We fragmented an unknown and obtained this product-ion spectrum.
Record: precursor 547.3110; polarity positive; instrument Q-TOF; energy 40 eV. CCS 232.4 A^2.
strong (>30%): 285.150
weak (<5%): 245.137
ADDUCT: [2M+Na]+
FORMULA: C11H20F2N4O
SMILES: NCC(F)(F)CNC(=O)N1CC(N)C2(CCC2)C1
NAME: 8-amino-N-(3-amino-2,2-difluoropropyl)-6-azaspiro[3.4]octane-6-carboxamide
